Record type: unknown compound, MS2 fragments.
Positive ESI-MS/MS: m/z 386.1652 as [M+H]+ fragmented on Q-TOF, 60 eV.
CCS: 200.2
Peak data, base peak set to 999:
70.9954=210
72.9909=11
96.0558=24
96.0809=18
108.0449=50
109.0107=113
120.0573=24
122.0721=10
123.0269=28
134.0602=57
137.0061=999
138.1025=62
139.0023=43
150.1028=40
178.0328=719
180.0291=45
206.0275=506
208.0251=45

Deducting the [M+H]+ adduct from the precursor gives 386.1652 - 1.0073 = 385.1579 Da.
88 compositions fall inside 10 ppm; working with C19H23N5O2S (+1.8 ppm; RDBE 11).
The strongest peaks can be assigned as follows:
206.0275 C10H8NO2S+, loss of C9H16N4
178.0328 C9H8NOS+, loss of C10H16N4O
150.1028 C8H12N3+, loss of C11H12N2O2S
138.1025 C7H12N3+, loss of C12H12N2O2S
Formula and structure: C19H23N5O2S; Cc1ccc(-c2nc(C)c(C(=O)N(C)Cc3nnc4n3CCCCC4)s2)o1
